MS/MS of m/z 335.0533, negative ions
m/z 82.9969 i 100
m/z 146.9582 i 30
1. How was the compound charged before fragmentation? [M-H]-
2. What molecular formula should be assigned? C15H16N2O3S2
3. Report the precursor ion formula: C15H15N2O3S2-
4. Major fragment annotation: 146.9582 C4H3O2S2-; 82.9969 C4H3S-
5. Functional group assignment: amide; aniline nitrogen; sulfonamide; benzene ring; thiophene
6. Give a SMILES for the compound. O=C(Cc1ccc(NS(=O)(=O)c2cccs2)cc1)N1CCC1
7. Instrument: Bruker timsTOF Pro 2
8. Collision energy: 60 eV
9. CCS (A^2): 176.9
